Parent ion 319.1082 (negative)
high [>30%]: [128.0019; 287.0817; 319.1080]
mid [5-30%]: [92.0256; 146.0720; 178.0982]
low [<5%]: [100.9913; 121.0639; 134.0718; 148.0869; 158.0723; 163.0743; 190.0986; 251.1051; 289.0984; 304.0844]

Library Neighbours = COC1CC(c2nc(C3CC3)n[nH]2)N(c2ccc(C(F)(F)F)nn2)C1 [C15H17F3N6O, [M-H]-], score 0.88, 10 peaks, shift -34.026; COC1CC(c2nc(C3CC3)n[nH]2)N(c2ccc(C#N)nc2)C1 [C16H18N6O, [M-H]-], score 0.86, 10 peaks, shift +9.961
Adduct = [M-H]-
Candidate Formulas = C14H17ClN6O (+0.7 ppm), C13H17N6O2P (+1.3 ppm), C19H16N2O3 (-1.9 ppm); 59 CHNOPSFCl formulas within 10 ppm
Formula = C14H17ClN6O
Neutral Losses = CH2O (formaldehyde) to 289.0984, CH4O (methanol) to 287.0817
Groups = methoxy; pyrrolidine; pyrimidine; aryl chloride
Smiles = c1nc(N2CC(OC)CC2c2nc(C3CC3)n[nH]2)ncc1Cl
Instrument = Bruker timsTOF Pro 2
Collision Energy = 20/40/60 eV combined
Ccs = 179.8
